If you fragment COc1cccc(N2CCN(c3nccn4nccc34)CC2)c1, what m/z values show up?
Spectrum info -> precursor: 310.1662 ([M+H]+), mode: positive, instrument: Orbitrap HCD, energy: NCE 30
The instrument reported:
strong (>30%): 161.0820 [C8H9N4+]
medium (5-30%): 310.1664 [C17H20N5O+] 187.0978 [C10H11N4+] 176.1070 [C11H14NO+]
weak (<5%): 150.0913 [C9H12NO+]
